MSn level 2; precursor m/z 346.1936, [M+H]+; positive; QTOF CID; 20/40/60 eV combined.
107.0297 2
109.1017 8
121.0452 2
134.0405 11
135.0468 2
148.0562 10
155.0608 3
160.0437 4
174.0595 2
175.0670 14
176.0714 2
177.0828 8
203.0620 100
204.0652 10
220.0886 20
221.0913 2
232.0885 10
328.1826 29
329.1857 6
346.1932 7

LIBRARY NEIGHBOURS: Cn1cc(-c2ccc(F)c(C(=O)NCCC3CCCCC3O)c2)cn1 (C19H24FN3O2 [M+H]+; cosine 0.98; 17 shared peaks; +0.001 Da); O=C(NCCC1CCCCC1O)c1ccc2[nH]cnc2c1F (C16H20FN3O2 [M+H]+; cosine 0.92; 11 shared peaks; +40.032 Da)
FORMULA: C19H24FN3O2
FRAGMENTS: 328.1826 C19H23FN3O+, 220.0886 C11H11FN3O+, 203.0620 C11H8FN2O+, 175.0670 C10H8FN2+, 134.0405 C8H5FN+
SMILES: Cn1cc(-c2ccc(F)c(C(=O)NCC3(C)CCCCC3O)c2)cn1
NAME: 2-fluoro-N-[(2-hydroxy-1-methylcyclohexyl)methyl]-5-(1-methyl-1H-pyrazol-4-yl)benzamide
